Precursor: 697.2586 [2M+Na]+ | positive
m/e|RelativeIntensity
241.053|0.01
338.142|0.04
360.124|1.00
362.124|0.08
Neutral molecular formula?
C17H23NO4S
Major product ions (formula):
360.124 C17H23NNaO4S+
Total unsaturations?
7
Putative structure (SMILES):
Cc1ccc(S(=O)(=O)NCC2CC=CC2)cc1C(=O)OC(C)C
MS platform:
Bruker timsTOF Pro 2
Collision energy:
stepped 20/40/60 eV
CCS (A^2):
266.9
